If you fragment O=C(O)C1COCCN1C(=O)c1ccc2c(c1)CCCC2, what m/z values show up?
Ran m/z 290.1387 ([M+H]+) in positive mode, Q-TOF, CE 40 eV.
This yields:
91.0545 = 212, 115.0550 = 24, 116.0627 = 71, 129.0705 = 65, 131.0860 = 274, 159.0813 = 999
CCS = 168.9
